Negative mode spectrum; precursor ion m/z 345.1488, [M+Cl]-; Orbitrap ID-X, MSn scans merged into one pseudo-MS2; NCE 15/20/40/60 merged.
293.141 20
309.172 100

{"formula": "C18H22N4O", "smiles": "CC(C)(C)c1cc(Nc2ccc(C(N)=O)cc2)nc(C2CC2)n1"}
